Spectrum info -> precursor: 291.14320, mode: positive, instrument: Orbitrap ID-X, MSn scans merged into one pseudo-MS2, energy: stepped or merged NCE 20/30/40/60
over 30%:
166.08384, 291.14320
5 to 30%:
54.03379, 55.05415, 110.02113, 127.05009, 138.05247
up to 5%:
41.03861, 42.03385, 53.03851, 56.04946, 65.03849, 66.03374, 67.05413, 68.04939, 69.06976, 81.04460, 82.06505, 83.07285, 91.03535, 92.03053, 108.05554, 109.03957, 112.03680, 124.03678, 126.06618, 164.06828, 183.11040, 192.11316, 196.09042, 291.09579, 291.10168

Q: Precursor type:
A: [M+H]+
Q: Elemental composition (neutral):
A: C12H17F3N4O
Q: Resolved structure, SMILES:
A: Cc1ncc(C(=O)NC2CCN(CC(F)(F)F)CC2)[nH]1
Q: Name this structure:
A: 2-methyl-N-[1-(2,2,2-trifluoroethyl)piperidin-4-yl]-1H-imidazole-4-carboxamide
